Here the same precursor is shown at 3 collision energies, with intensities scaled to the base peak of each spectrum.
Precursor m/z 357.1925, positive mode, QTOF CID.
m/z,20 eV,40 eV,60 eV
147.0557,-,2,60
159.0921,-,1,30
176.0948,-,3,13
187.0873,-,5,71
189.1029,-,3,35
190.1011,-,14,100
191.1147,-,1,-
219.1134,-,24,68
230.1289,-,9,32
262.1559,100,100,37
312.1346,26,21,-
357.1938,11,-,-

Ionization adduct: [M+H]+. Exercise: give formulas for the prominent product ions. 312.1346 C17H18N3O3+; 262.1559 C14H20N3O2+; 230.1289 C13H16N3O+; 219.1134 C12H15N2O2+; 189.1029 C11H13N2O+; 187.0873 C11H11N2O+; 176.0948 C10H12N2O+; 159.0921 C10H11N2+. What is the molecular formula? C19H24N4O3. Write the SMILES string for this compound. COC1CC(COc2cccnc2)N(c2ccc(C(=O)N(C)C)cn2)C1.
